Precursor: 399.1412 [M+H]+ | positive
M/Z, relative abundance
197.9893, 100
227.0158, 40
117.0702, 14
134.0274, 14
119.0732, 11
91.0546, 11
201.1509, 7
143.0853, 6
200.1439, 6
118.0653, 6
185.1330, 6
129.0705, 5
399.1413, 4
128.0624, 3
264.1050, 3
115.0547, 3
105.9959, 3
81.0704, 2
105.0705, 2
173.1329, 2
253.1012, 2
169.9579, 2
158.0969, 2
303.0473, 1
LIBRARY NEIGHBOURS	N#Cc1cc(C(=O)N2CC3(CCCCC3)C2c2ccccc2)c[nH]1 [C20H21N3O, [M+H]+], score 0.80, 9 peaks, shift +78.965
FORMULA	C18H26N2O4S2
PRECURSOR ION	C18H27N2O4S2+
FRAGMENTS	200.1439 C14H18N+; 197.9893 C4H8NO4S2+; 143.0853 C11H11+; 134.0274 C4H8NO2S+; 119.0732 C8H9N+; 118.0653 C8H8N+; 117.0702 C9H9+; 91.0546 C7H7+
DIAGNOSTIC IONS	91.0546 = benzyl/tropylium
SMILES	O=S1(=O)CCN(S(=O)(=O)N2CC3(CCCCC3)C2c2ccccc2)CC1
INSTRUMENT	Bruker timsTOF Pro 2
COLLISION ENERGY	stepped 20/40/60 eV
CCS	190.0
